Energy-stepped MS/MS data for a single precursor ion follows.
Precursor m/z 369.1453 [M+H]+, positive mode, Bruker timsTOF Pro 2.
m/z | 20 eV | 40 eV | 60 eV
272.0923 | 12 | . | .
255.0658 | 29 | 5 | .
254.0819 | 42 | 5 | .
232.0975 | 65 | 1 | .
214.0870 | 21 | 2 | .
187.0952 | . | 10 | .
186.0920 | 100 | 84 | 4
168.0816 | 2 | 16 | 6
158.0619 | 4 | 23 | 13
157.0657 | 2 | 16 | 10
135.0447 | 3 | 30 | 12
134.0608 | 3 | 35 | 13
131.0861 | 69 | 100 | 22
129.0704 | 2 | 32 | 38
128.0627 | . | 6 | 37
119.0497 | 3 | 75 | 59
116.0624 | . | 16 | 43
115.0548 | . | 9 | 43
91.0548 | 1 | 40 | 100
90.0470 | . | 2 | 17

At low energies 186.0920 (C12H12NO+) dominates the spectrum; 91.0548 (C7H7+) does so at high energies.
fragments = 254.0819 C15H12NO3+; 232.0975 C13H14NO3+; 214.0870 C13H12NO2+; 186.0920 C12H12NO+; 168.0816 C12H10N+; 158.0619 C10H8NO+; 157.0657 C11H9O+; 135.0447 C8H7O2+
formula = C20H20N2O5
smiles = NC(=O)c1ccccc1OCc1cccc(C(=O)N(CC(=O)O)C2CC2)c1
